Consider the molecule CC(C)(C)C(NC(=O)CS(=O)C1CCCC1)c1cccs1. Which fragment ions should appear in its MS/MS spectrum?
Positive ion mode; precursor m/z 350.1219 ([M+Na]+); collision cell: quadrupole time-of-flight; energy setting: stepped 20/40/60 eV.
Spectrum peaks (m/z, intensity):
Abundant at m/z 282.0597 [C11H17NNaO2S2+] 350.1221 [C16H25NNaO2S2+].
Less abundant at m/z 218.0614 [C10H13NNaOS+] 233.0853 [C11H16NNaOS+] 284.0557.
CCS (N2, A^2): 181.2
